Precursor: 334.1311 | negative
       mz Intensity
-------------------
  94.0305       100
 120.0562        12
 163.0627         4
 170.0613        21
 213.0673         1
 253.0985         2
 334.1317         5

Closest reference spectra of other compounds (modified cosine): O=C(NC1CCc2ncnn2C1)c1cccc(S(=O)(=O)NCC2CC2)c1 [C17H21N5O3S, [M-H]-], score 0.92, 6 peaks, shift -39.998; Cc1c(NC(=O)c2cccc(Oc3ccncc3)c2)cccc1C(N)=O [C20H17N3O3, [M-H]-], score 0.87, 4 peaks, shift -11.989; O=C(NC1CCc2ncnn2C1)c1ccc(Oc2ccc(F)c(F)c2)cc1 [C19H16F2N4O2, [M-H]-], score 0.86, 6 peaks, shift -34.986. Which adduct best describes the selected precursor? [M-H]-. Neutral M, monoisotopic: 335.1382. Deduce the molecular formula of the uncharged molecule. C18H17N5O2. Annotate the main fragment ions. 170.0613 C11H8NO-, 163.0627 C7H7N4O-, 120.0562 C6H6N3-, 94.0305 C5H4NO-. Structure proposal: O=C(NC1CCc2ncnn2C1)c1cccc(Oc2ccncc2)c1. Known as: 3-(pyridin-4-yloxy)-N-{5H,6H,7H,8H-[1,2,4]triazolo[1,5-a]pyridin-6-yl}benzamide. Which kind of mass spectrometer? Bruker timsTOF Pro 2. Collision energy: 40 eV. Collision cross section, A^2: 187.4.
